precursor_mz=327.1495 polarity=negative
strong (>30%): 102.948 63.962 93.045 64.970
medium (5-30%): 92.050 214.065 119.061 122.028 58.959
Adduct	[M-H]-
Neutral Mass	328.1569
Candidate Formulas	C14H24N4O3S (-0.4 ppm), C12H26FN2O5P (+1.3 ppm), C15H17FN8 (+2.3 ppm); 21 CHNOPSFCl formulas within 5 ppm
Formula	C14H24N4O3S
Precursor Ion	C14H23N4O3S-
Fragments	214.065 C8H12N3O2S-; 119.061 C7H7N2-; 64.970 HO2S-
Groups	alcohol; tertiary amine; sulfonamide; pyridine; piperazine
Smiles	CC(C)NS(=O)(=O)c1cnccc1N1CCN(CCO)CC1
Name	4-[4-(2-hydroxyethyl)-1-piperazinyl]-N-isopropyl-3-pyridinesulfonamide
Instrument	Orbitrap ID-X
Collision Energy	NCE 60
